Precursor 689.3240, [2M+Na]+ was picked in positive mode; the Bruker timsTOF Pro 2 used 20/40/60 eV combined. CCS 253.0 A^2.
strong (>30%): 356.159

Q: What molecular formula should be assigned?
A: C17H23N3O4
Q: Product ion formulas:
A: 356.159 C17H23N3NaO4+
